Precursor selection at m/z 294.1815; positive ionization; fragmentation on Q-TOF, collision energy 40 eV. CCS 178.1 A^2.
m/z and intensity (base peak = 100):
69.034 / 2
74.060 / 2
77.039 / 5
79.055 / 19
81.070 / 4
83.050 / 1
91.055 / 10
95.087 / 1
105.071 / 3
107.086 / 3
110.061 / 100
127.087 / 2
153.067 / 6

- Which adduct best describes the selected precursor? [M+H]+
- Formula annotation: C15H23N3O3
- Inferred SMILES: Cc1nc(CNC(=O)NC2CCOC(C3CC3)C2)oc1C
- Compound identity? 1-(2-cyclopropyloxan-4-yl)-3-[(4,5-dimethyl-1,3-oxazol-2-yl)methyl]urea
